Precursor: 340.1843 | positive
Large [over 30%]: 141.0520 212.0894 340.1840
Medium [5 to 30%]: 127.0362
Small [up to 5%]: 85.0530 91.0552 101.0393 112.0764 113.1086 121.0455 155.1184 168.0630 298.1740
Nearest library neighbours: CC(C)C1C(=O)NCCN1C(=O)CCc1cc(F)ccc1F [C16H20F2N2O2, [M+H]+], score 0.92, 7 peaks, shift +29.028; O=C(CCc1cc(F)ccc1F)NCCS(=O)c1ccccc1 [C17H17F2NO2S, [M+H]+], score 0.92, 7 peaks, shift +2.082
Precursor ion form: [M+H]+
Formula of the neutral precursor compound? C17H23F2N3O2
Annotate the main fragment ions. 212.0894 C11H12F2NO+, 168.0630 C9H8F2N+, 141.0520 C8H7F2+, 127.0362 C7H5F2+
What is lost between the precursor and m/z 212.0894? C6H12N2O
IHD? 7
Propose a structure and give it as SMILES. C(=O)(CCc1cccc(F)c1F)NCCN1CCN(C(C)=O)CC1
Instrument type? Bruker timsTOF Pro 2
Energy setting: 20/40/60 eV combined
CCS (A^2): 173.8
